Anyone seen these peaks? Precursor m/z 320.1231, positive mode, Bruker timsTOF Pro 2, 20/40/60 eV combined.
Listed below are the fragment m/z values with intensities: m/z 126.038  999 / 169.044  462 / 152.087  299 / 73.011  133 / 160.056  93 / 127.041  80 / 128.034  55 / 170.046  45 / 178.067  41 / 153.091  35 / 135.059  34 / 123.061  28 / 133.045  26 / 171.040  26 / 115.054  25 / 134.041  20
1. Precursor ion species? [M+H]+
2. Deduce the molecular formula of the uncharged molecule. C16H18FN3OS
3. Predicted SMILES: Cc1cnc(C(C)NC(=O)N2CCc3ccc(F)cc3C2)s1
